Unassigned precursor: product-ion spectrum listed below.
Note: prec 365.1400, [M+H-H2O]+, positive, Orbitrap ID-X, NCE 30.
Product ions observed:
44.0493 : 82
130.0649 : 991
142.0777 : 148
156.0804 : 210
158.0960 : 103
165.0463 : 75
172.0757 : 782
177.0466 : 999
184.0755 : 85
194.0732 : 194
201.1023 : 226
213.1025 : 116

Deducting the [M+H-H2O]+ adduct from the precursor gives 365.1400 + 17.0033 = 382.1433 Da.
My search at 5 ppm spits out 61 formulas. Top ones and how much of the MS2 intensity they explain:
C15H20ClFN8O +0.1 ppm, 100%
C14H20FN8O2P +0.5 ppm, 100%
C10H17F3N10O3 -1.1 ppm, 100%
C21H23N2O3P -3.5 ppm, 100%
C22H23ClN2O2 -4.0 ppm, 100%
Explained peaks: C22H23ClN2O2 ties C10H17F3N10O3. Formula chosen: C22H23ClN2O2 (-4.0 ppm, RDBE 12).
What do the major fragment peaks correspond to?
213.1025 C13H13N2O+, loss of C9H9Cl
201.1023 C12H13N2O+, loss of C10H9Cl
194.0732 C11H13ClN+, loss of C11H9NO
177.0466 C11H10Cl+, loss of C11H12N2O
172.0757 C11H10NO+, loss of C11H12ClN
158.0960 C11H12N+, loss of C11H10ClNO
156.0804 C11H10N+, loss of C11H12ClNO
142.0777 C11H10+, loss of C11H12ClN2O
130.0649 C9H8N+, loss of C13H14ClNO; indolylmethyl (quinolinium)
Cleaved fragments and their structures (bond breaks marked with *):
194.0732 *N1CCC(*)(c2ccc(Cl)cc2)CC1
172.0757 *C(=O)CCc1c[nH]c2ccccc12
130.0649 *Cc1c[nH]c2ccccc12
Annotation: O=C(CCc1c[nH]c2ccccc12)N1CCC(O)(c2ccc(Cl)cc2)CC1, C22H23ClN2O2
